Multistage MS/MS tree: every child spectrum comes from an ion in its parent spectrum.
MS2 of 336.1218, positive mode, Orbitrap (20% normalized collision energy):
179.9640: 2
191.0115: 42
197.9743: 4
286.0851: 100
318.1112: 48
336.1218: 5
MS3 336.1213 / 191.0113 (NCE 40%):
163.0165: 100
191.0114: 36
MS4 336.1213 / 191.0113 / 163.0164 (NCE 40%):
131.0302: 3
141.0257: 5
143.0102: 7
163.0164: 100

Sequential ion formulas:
C15H18F4NO3+, minus C7H15NO2 gives C8H3F4O+, minus CO gives C7H3F4+
Note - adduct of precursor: [M+H]+
Formula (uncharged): C15H17F4NO3
Top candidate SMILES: COCC1(O)CCN(C(=O)c2cc(C(F)(F)F)ccc2F)CC1
What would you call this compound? 1-[2-fluoro-5-(trifluoromethyl)benzoyl]-4-(methoxymethyl)piperidin-4-ol
